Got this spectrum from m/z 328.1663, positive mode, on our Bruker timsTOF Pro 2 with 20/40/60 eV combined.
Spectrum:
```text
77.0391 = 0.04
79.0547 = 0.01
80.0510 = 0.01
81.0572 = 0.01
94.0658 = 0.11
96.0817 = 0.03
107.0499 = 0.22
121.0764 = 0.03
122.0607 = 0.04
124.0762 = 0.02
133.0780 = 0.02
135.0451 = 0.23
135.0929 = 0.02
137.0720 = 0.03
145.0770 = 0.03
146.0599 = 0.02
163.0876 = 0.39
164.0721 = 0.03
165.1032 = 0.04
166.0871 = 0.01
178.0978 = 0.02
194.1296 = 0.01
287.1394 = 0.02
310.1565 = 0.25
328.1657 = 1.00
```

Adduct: [M+H]+
Precursor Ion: C18H22N3O3+
Neutral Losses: H2O (water) to 310.1565
Formula: C18H21N3O3
Rdbe: 10
Smiles: Cc1ncc(C(=O)N(C)Cc2ccc(C(=O)O)cc2)c(C(C)C)n1
